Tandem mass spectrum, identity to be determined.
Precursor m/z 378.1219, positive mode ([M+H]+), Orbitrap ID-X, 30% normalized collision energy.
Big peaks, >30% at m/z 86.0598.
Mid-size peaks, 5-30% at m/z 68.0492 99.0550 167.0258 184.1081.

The [M+H]+ assignment implies a neutral mass of 378.1219 - 1.0073 = 377.1146 Da.
Taking C18H20ClN3O4 from the 54 candidates at 5 ppm (+1.0 ppm error, RDBE 10).
Consistent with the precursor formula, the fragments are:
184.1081 C8H14N3O2+, loss of C10H7ClO2
167.0258 C9H8ClO+, loss of C9H13N3O3
99.0550 C4H7N2O+, loss of C14H14ClNO3
86.0598 C4H8NO+, loss of C14H13ClN2O3
68.0492 C4H6N+, loss of C14H15ClN2O4
Matched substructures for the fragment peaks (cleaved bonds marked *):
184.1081 *N1CC(O)CC1c1nnc(CC)o1
167.0258 *C1COc2ccc(Cl)cc2C1
99.0550 *c1nnc(CC)o1
86.0598 *C1CC(O)CN1*
The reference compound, CCc1nnc(C2CC(O)CN2C(=O)C2COc3ccc(Cl)cc3C2)o1, has the formula C18H20ClN3O4.
